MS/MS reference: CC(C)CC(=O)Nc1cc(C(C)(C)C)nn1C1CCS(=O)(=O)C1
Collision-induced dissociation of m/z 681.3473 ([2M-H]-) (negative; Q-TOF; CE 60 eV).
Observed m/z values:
# strong [30-100%]
222.1607 [C12H20N3O-]
# medium [5-30%]
138.1031 [C7H12N3-], 138.1068, 164.0832 [C8H10N3O-]
Collision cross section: 265.4
